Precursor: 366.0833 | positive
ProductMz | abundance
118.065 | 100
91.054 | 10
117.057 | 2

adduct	[M+H]+
formula	C17H19NO4S2
precursor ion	C17H20NO4S2+
groups	carboxylic acid; aniline nitrogen; sulfonamide; benzene ring; thiophene
smiles	CC(C)(C)c1ccc(S(=O)(=O)N2c3ccccc3CC2C(=O)O)s1
instrument	Bruker timsTOF Pro 2
collision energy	60 eV
ccs	178.4
